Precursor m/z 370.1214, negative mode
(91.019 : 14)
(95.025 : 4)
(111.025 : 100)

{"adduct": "[M-H]-", "formula": "C19H18FN3O4", "fragments": "111.025 C6H4FO-; 91.019 C6H3O-", "groups": "amide; benzene ring; aryl fluoride", "smiles": "CCOc1ccc(-c2nonc2NC(=O)C(C)Oc2ccccc2F)cc1", "instrument": "Bruker timsTOF Pro 2", "collision_energy": "60 eV", "ccs": "186.4"}
